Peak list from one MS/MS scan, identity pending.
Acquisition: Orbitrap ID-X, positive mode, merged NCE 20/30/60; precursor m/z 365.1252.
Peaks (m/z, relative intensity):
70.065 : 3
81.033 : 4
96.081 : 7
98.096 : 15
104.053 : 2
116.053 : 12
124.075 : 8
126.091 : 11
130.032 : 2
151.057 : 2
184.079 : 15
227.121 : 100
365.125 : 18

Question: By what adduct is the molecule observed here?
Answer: [M+H]+
Question: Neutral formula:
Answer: C14H19F3N4O2S
Question: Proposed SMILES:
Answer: FC(F)(F)c1nnc(CN2CCCC(C(=O)N3CCSCC3)C2)o1
